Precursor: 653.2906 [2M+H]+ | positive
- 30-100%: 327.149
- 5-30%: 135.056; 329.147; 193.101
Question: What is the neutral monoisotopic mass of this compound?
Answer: 326.1413
Question: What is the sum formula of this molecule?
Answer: C14H22N4O3S
Question: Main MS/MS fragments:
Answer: 327.149 C14H23N4O3S+; 193.101 C7H17N2O2S+; 135.056 C7H7N2O+
Question: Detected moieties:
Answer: amide, sulfonamide, piperidine, pyrazole
Question: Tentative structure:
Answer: C1CC(CNS(C)(=O)=O)CCN1C(=O)c1n[nH]c2c1CCC2
Question: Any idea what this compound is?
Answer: N-[(1-{1H,4H,5H,6H-cyclopenta[c]pyrazole-3-carbonyl}piperidin-4-yl)methyl]methanesulfonamide
Question: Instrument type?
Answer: Bruker timsTOF Pro 2
Question: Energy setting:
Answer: 20/40/60 eV combined
Question: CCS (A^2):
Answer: 232.9
